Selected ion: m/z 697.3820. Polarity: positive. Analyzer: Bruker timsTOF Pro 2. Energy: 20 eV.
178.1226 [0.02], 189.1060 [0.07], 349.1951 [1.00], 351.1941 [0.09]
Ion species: [2M+H]+
Write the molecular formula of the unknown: C19H28N2O2S
Determine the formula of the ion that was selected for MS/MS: C38H57N4O4S2+
Major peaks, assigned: 189.1060 C8H17N2OS+
Notes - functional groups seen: urea; thioether; benzene ring
Write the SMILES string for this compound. CCSC1CCC(NC(=O)NC2CCOC(c3ccccc3)C2)C1
